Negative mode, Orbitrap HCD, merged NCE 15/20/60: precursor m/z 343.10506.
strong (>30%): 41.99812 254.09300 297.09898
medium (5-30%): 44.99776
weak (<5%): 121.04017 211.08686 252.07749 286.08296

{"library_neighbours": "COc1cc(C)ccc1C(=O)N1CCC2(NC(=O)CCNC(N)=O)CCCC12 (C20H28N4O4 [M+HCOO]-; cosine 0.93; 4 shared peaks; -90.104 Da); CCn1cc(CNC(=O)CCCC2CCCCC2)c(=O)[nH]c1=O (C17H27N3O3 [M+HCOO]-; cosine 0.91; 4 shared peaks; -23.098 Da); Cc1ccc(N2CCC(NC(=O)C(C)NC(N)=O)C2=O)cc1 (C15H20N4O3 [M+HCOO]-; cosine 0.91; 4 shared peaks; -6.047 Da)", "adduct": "[M+HCOO]-", "formula": "C15H14N4O3", "precursor_ion": "C16H15N4O5-", "smiles": "NC(=O)c1cccc(C(=O)NC(C(N)=O)c2ccccc2)n1"}
